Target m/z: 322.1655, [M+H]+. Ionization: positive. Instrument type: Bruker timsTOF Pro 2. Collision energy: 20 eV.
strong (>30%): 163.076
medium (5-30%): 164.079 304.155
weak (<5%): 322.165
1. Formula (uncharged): C17H23NO5
2. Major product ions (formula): 304.155 C17H22NO4+; 163.076 C10H11O2+
3. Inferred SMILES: CC(C)(CC(=O)O)CC(=O)NCc1ccc2c(c1)OCCCO2
